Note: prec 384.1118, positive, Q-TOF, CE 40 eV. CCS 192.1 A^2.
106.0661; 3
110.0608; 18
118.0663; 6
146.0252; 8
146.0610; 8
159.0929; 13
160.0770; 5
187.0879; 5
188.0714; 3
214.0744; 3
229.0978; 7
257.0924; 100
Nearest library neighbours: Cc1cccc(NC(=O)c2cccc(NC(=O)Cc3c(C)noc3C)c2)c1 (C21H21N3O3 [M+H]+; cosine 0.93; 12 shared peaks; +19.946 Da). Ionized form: [M+H]+. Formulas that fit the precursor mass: C12H20Cl2FN7O2 (+1.5 ppm), C9H21Cl2F2N7O3 (-1.5 ppm), C20H18ClN3O3 (+2.2 ppm), C19H23Cl2NO3 (-2.5 ppm); 139 CHNOPSFCl formulas within 10 ppm. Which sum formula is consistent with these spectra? C20H18ClN3O3. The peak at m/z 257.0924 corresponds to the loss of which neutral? C6H6ClN. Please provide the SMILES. Cc1noc(C)c1CC(=O)Nc1cccc(C(=O)Nc2ccc(Cl)cc2)c1.
